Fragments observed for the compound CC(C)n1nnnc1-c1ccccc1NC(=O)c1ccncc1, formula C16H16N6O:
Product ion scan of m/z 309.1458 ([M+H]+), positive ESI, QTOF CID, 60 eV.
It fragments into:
Abundant [> 30 %]	79.042
Less abundant [5–30 %]	78.034, 92.050, 96.045, 105.045, 209.083, 224.082
Collision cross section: 179.0
